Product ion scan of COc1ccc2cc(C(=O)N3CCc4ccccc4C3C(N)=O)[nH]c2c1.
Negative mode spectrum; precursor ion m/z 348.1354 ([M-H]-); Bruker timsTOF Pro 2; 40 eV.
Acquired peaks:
131.0379:100[C8H5NO-] 146.0607:3[C9H8NO-] 159.0321:10[C9H5NO2-] 174.0440:7[C9H6N2O2-] 272.0949:6[C18H12N2O-] 290.1074:58[C18H14N2O2-] 305.1305:9[C19H17N2O2-]
